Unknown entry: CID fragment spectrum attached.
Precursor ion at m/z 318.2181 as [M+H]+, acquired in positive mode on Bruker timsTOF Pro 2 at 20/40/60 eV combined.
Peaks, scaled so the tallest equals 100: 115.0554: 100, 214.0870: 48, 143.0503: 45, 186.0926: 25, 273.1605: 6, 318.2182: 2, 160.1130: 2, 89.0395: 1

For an [M+H]+ ion, the uncharged species has mass 318.2181 - 1.0073 = 317.2108 Da.
For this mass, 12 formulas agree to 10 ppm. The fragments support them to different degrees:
C18H27N3O2 +1.6 ppm, 79%
C15H28FN3O3 -2.0 ppm, 78%
C13H28ClN7 +4.3 ppm, 33%
C11H24FN9O +6.4 ppm, 58%
Fragment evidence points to C18H27N3O2; deviation +1.6 ppm, 7 rings plus double bonds.
Main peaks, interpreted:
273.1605 C16H21N2O2+, loss of dimethylamine or ethylamine (C2H7N)
214.0870 C13H12NO2+, loss of C5H16N2
186.0926 C12H12NO+, loss of C6H16N2O
143.0503 C10H7O+, loss of C8H21N3O
115.0554 C9H7+, loss of C9H21N3O2
Candidate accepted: CCCNC(=O)C(C)NC(=O)C1(N(C)C)CCc2ccccc21, C18H27N3O2.
